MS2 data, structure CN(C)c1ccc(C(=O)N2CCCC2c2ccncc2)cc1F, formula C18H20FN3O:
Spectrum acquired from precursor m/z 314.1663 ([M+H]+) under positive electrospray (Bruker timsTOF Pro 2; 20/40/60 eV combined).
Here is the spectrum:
intense (>30%):
166.067 [C9H9FNO+]	314.167 [C18H21FN3O+]
moderate (5-30%):
109.045 [C7H6F+]	123.048 [C7H6FN+]	138.072 [C8H9FN+]
faint (<5%):
91.054 [C7H7+]	97.045 [C6H6F+]	118.066 [C8H8N+]
Collision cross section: 182.7
